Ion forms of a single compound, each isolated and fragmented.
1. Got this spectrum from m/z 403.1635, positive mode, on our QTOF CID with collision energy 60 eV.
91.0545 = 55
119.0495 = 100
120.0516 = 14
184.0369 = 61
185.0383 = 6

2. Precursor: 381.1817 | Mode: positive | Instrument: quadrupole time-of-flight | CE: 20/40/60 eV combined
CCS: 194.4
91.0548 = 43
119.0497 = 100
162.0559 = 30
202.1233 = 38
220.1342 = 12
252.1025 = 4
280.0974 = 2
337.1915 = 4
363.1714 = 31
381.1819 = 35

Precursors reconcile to 380.1743 from 403.1635 as [M+Na]+, 380.1744 from 381.1817 as [M+H]+.
Assigned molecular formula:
C22H24N2O4
Which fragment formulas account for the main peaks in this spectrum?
from the [M+H]+ precursor, 363.1714 C22H23N2O3+; 202.1233 C13H16NO+; 162.0559 C9H8NO2+; 119.0497 C8H7O+; 91.0548 C7H7+
Best-matching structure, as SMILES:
O=C(OCc1cccc(C(=O)N2CCCCC2)c1)c1cc2c([nH]c1=O)CCC2
